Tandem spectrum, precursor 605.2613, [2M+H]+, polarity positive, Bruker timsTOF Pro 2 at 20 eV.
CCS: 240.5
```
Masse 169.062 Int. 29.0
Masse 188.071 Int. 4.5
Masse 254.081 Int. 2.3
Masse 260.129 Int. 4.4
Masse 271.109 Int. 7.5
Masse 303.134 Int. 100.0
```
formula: C16H18N2O4
precursor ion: C32H37N4O8+
fragments: 303.134 C16H19N2O4+, 271.109 C15H15N2O3+, 169.062 C7H9N2O3+
smiles: COC(=O)C1=C(C)NC(=O)NC1C=Cc1ccccc1OC
